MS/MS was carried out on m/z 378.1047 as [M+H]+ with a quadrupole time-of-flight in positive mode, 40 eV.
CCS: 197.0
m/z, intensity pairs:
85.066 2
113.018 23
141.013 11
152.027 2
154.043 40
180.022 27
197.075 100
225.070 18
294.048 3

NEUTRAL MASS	377.0965
PRECURSOR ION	C18H21ClN3O2S+
FRAGMENTS	180.022 C9H7ClNO+; 154.043 C6H8N3S+; 141.013 C5H5N2OS+
FORMULA	C18H20ClN3O2S
SMILES	CC(C)(C)C(=O)Nc1nc(CC(=O)N2CCc3c(Cl)cccc32)cs1
